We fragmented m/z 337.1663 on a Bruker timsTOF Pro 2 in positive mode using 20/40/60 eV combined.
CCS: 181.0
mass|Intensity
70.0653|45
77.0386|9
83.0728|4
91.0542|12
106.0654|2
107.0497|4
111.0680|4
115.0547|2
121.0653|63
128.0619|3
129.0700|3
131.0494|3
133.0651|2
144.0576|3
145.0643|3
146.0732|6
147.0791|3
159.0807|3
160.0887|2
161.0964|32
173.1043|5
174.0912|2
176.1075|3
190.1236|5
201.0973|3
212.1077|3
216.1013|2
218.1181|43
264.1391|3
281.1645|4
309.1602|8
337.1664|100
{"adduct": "[M+H]+", "neutral_mass": "336.1586", "precursor_ion": "C19H21N4O2+", "fragments": "218.1181 C13H16NO2+, 190.1236 C12H16NO+, 161.0964 C11H13O+, 121.0653 C8H9O+, 107.0497 C7H7O+, 91.0542 C7H7+, 77.0386 C6H5+, 70.0653 C4H8N+", "diagnostic_ions": "91.0542 = benzyl/tropylium, 77.0386 = phenyl, 70.0653 = pyrrolinium (proline/pyrrolidine immonium)", "formula": "C19H20N4O2", "rdbe": "12", "groups": "amide, methoxy, benzene ring, pyrrolidine", "smiles": "COc1ccc(C2CCCN2C(=O)Cn2nnc3ccccc32)cc1"}
